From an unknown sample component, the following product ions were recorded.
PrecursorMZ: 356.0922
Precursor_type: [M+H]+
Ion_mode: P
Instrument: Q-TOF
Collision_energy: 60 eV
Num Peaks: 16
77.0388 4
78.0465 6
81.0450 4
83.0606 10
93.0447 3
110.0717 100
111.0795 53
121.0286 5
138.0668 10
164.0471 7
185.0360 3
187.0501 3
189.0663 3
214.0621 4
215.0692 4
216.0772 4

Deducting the [M+H]+ adduct from the precursor gives 356.0922 - 1.0073 = 355.0849 Da.
Formula: C14H17N3O6S, +3.1 ppm, RDBE 8 (one of 108 candidates at 10 ppm).
Identify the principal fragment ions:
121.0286 C7H5O2+, loss of C7H13N3O4S
111.0795 C7H11O+, loss of C7H7N3O5S
110.0717 C5H8N3+, loss of C9H10O6S
83.0606 C4H7N2+, loss of C10H11NO6S
81.0450 C4H5N2+, loss of C10H13NO6S
Substructures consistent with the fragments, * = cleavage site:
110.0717 *Nc1cc(C)n(C)n1
Pretty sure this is COc1cc(S(=O)(=O)Nc2cc(C)n(C)n2)cc(C(=O)O)c1OC - formula checks out as C14H17N3O6S.
